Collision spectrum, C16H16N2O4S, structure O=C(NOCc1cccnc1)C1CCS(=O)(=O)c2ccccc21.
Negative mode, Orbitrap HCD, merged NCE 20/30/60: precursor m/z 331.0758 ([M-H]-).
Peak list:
# high (>30%)
181.033, 141.001, 41.998
# mid (5-30%)
331.077, 222.023, 158.061, 117.070, 108.045, 63.962
# low (<5%)
93.034
